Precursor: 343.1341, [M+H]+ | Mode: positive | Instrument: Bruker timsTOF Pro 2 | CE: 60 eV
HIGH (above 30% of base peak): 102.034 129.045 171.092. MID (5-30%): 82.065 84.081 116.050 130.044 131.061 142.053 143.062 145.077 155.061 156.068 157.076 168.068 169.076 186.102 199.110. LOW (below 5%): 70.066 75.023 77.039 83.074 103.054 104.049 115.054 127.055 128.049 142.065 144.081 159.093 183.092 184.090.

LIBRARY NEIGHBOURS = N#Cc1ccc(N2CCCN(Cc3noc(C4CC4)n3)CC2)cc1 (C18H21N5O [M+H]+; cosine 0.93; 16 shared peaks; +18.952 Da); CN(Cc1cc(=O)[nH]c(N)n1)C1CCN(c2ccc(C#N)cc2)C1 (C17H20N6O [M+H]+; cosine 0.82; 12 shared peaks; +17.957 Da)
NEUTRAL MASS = 342.1263
FORMULA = C16H18N6OS
SMILES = N#Cc1ccc(N2CCCN(CC(=O)Nc3nncs3)CC2)cc1
